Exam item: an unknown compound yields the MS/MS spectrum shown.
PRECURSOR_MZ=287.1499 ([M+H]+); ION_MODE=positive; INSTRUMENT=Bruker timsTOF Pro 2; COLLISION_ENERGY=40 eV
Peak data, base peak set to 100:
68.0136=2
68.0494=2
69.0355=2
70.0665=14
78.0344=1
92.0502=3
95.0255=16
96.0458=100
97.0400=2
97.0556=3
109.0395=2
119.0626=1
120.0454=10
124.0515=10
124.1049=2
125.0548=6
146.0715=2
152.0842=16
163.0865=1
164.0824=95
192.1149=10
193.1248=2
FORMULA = C15H18N4O2
GROUPS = aniline nitrogen; pyridine; pyrrolidine; pyrimidine
SMILES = C1C(Oc2cccnc2)CCN1c1cc(OCC)ncn1
